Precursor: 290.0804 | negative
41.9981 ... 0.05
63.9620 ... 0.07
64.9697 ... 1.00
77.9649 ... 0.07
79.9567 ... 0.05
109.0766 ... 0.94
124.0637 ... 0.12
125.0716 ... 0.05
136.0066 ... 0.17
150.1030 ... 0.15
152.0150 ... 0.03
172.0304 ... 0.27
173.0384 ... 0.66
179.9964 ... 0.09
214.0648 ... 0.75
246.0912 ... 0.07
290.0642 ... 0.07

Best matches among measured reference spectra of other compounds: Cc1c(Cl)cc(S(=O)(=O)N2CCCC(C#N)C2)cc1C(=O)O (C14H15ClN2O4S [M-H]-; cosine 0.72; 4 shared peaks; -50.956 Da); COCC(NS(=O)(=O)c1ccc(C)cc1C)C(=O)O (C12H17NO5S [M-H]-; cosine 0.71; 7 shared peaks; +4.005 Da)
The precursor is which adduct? [M-H]-
Which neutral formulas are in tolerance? C13H22ClNS2 (-1.9 ppm), C14H9N7O (+2.8 ppm), C7H19Cl2N5O3 (+4.1 ppm), C10H17N3O5S (-4.2 ppm), C6H13F4N7S (-4.3 ppm); 23 CHNOPSFCl formulas within 5 ppm
Formula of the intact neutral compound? C10H17N3O5S
Give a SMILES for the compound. COCC(NS(=O)(=O)c1cnc(C(C)C)[nH]1)C(=O)O
Instrument: Orbitrap ID-X
CE: NCE 30
